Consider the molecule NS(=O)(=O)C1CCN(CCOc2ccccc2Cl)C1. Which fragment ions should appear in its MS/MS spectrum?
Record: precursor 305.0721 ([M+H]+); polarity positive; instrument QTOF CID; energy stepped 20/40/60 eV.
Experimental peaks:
(68.050,6)
(69.058,4)
(82.066,4)
(91.055,5)
(96.081,34)
(155.026,4)
(177.070,21)
(224.084,25)
(305.073,100)
CCS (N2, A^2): 165.2
